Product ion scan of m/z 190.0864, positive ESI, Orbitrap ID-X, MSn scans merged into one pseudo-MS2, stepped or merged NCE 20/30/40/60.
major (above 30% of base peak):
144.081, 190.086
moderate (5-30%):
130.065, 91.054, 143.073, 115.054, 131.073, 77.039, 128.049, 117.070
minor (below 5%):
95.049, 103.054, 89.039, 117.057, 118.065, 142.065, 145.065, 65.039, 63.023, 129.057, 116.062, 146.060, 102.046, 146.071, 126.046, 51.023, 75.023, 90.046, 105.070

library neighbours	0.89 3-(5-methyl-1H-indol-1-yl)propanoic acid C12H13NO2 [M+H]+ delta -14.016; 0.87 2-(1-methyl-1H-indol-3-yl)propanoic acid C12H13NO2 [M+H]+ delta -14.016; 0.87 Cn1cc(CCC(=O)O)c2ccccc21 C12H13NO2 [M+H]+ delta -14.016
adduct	[M+H]+
neutral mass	189.0790
candidate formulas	C11H11NO2 (+0.8 ppm)
formula	C11H11NO2
smiles	Cc1cc2ccccc2n1CC(=O)O
